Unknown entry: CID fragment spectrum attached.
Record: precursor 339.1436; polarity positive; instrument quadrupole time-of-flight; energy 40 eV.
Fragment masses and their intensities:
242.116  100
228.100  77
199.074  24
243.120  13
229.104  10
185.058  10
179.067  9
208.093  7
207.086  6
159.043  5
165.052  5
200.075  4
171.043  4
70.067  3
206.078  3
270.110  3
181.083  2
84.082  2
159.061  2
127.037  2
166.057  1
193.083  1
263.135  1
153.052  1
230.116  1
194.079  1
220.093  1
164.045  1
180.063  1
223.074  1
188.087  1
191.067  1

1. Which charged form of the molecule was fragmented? [M+H]+
2. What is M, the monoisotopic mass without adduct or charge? 338.1354
3. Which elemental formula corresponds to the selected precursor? C16H18F3N4O+
4. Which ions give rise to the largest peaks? 242.116 C13H15F3N+, 228.100 C12H13F3N+, 199.074 C11H10F3+
5. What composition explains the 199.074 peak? C11H10F3+
6. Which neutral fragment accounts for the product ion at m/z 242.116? C3H3N3O
7. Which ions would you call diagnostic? 84.082 = tetrahydropyridinium (piperidine type)
8. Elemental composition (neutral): C16H17F3N4O
9. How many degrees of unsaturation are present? 9
10. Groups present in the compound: amide, benzene ring, piperidine, trifluoromethyl
11. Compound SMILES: c1(C(F)(F)F)ccc(C2CCN(C(=O)Cn3ccnn3)CC2)cc1
12. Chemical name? 2-(1H-1,2,3-triazol-1-yl)-1-{4-[4-(trifluoromethyl)phenyl]piperidin-1-yl}ethan-1-one
